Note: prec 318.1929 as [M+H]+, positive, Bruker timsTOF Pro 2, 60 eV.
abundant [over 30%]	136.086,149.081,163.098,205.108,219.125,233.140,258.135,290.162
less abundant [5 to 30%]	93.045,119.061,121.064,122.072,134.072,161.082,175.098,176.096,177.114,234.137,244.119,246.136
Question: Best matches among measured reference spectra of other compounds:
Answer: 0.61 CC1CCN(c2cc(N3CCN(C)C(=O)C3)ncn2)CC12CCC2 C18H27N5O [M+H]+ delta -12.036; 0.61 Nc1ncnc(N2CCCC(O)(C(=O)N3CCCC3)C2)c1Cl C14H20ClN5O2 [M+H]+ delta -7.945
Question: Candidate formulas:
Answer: C16H23N5O2 (+1.4 ppm), C11H24ClN9 (+4.1 ppm), C15H28ClN3O2 (-4.4 ppm); 15 CHNOPSFCl formulas within 10 ppm
Question: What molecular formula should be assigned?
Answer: C16H23N5O2
Question: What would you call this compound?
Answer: 1-methyl-4-(6-{5-oxa-8-azaspiro[3.5]nonan-8-yl}pyrimidin-4-yl)piperazin-2-one
Question: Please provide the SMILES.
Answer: N1(c2cc(N3CCN(C)C(=O)C3)ncn2)CCOC2(CCC2)C1
